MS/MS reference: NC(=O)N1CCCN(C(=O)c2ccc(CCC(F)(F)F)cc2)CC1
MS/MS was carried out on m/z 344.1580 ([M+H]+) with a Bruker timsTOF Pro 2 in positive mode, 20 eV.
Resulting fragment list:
201.053 ... 100
301.152 ... 65
327.132 ... 61
344.159 ... 45
258.111 ... 3
127.087 ... 2
